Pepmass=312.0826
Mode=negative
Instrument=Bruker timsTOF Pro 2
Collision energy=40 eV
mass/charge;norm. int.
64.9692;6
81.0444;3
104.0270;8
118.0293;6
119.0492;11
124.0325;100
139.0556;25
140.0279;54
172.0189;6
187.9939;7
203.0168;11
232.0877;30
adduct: [M-H]-
formula: C13H16FN3O3S
smiles: O=S(=O)(NCc1ccnn1C)c1ccc(OC)c(F)c1C
